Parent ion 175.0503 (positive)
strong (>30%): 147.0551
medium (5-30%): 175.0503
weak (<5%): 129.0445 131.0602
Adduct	[M+H]+
Formula	C9H6N2O2
Fragments	147.0551 C8H7N2O+; 129.0445 C8H5N2+
Groups	carboxylic acid, pyridine
Smiles	c1cc(C(=O)O)nc2ncccc12
Instrument	Orbitrap ID-X
Collision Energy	30% (normalized)
